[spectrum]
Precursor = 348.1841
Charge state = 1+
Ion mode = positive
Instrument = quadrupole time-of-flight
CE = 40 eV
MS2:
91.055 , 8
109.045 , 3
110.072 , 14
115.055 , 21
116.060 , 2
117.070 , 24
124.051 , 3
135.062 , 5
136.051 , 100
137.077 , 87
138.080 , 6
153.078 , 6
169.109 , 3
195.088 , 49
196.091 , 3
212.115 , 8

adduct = [M+H]+
formula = C17H22FN5O2
precursor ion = C17H23FN5O2+
smiles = CNC(=O)Cn1nc(NC(=O)NC(C)c2ccc(C)c(F)c2)cc1C
